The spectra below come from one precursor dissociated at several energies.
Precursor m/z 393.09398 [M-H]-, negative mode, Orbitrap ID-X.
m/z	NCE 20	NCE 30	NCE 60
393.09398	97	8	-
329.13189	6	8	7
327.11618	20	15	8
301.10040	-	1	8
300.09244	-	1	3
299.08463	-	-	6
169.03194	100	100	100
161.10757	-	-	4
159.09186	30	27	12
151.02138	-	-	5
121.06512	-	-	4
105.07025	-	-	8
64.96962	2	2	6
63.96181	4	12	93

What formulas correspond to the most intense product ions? 327.11618 C18H19N2O2S-; 169.03194 C8H9O2S-; 159.09186 C10H11N2-; 63.96181 O2S-. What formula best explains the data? C18H22N2O4S2. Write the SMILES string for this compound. O=S(=O)(Nc1ccc(N2CCCCS2(=O)=O)cc1)c1cc(C)ccc1C.
